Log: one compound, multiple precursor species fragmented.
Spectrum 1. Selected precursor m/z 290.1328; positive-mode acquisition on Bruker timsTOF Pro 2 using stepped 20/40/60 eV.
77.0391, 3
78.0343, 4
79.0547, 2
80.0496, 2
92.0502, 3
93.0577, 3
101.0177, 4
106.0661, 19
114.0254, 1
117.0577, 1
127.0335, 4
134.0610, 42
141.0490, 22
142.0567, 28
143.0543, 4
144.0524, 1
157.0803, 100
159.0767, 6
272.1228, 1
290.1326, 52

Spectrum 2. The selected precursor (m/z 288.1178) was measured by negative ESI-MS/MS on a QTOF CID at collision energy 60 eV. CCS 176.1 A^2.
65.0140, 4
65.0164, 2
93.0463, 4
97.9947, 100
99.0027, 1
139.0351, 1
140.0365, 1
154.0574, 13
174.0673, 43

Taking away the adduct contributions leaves 289.1255 from 290.1328 as [M+H]+, 289.1251 from 288.1178 as [M-H]-.
Formula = C15H19N3OS
Fragments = from the [M+H]+ precursor, 157.0803 C7H13N2S+, 142.0567 C6H10N2S+, 141.0490 C6H9N2S+, 134.0610 C8H8NO+, 106.0661 C7H8N+
Smiles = c1(C(C)(C)C)csc(NC(=O)CCc2cccnc2)n1
